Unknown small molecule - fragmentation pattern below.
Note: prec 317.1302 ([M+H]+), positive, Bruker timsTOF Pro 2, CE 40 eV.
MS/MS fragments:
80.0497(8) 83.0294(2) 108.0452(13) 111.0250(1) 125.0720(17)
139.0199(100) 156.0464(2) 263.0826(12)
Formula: C17H17FN2O3
Smiles: O=C(NCc1ccnc(OCC2CC2)c1)c1ccc(O)cc1F
Name: N-{[2-(cyclopropylmethoxy)pyridin-4-yl]methyl}-2-fluoro-4-hydroxybenzamide
